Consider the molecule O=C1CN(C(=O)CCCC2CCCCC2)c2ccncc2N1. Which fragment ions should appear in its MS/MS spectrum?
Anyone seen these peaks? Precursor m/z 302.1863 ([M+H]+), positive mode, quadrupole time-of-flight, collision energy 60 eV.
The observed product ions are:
#Product m/z,I(rel)
122.072,100
150.067,90
95.061,34
94.053,22
93.045,13
77.039,11
120.056,11
79.055,10
93.070,10
91.055,10
132.057,7
81.070,5
67.055,5
121.064,4
78.034,3
107.086,3
149.059,2
105.045,2
CCS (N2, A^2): 184.9
